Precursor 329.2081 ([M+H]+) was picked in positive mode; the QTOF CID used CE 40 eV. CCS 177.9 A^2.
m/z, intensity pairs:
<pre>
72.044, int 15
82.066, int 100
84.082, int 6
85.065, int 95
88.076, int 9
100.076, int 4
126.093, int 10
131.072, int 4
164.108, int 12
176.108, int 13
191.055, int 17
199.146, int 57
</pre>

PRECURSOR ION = C17H25N6O+
DIAGNOSTIC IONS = 84.082 = tetrahydropyridinium (piperidine type)
FORMULA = C17H24N6O
RDBE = 9
SMILES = N(C)(C)C1CCN(C(=O)Nc2cnn(Cc3ccccn3)c2)CC1
